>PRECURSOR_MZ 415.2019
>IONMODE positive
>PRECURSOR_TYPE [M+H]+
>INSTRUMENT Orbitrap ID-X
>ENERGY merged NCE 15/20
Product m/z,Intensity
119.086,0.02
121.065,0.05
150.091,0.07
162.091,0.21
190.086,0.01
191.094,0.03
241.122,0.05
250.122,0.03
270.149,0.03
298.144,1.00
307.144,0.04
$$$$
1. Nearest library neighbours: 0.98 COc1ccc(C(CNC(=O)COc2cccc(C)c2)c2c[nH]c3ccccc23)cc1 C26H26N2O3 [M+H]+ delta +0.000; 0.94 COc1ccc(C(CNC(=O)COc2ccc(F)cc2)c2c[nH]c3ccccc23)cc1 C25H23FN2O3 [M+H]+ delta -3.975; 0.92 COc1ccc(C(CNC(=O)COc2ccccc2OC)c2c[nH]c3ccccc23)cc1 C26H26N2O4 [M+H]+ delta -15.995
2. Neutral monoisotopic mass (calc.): 414.1943
3. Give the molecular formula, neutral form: C26H26N2O3
4. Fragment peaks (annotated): 307.144 C19H19N2O2+; 298.144 C18H20NO3+; 162.091 C10H12NO+; 150.091 C9H12NO+; 121.065 C8H9O+
5. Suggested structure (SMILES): COc1ccc(C(CNC(=O)COc2ccccc2C)c2c[nH]c3ccccc23)cc1
